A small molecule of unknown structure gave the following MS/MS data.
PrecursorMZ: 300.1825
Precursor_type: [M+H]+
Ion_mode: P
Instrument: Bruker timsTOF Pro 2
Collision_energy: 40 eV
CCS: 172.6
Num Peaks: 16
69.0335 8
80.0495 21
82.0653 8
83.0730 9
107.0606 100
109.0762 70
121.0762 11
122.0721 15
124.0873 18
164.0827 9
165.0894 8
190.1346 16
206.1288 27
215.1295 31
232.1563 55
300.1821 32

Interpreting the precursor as [M+H]+ gives M = 300.1825 - 1.0073, i.e. 299.1752 Da.
There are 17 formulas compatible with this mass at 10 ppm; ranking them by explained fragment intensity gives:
C16H21N5O +2.0 ppm, 100%
C14H26N3O2P -3.5 ppm, 100%
C15H26ClN3O -4.1 ppm, 87%
C13H22FN5O2 -1.8 ppm, 79%
Candidate C16H21N5O preferred (+2.0 ppm, RDBE 9); candidates such as C14H26N3O2P achieve the same coverage only with more heteroatom kinds.
Annotated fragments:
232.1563 C12H18N5+, loss of C4H4O
206.1288 C11H16N3O+, loss of C5H6N2
190.1346 C11H16N3+, loss of C5H6N2O
124.0873 C6H10N3+, loss of C10H12N2O
122.0721 C6H8N3+, loss of C10H14N2O
121.0762 C7H9N2+, loss of C9H13N3O
109.0762 C6H9N2+, loss of C10H13N3O
107.0606 C6H7N2+, loss of C10H15N3O
80.0495 C5H6N+, loss of C11H16N4O
These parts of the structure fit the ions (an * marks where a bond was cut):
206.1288 *CN1CCCC(c2noc(C3CC3)n2)C1
190.1346 *C1CCCN(Cc2cnc(C)cn2)C1
124.0873 *N(*)Cc1cnc(C)cn1
122.0721 *N(*)Cc1cnc(C)cn1
Identified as o1nc(C2CCCN(Cc3cnc(C)cn3)C2)nc1C1CC1 (molecular formula C16H21N5O).
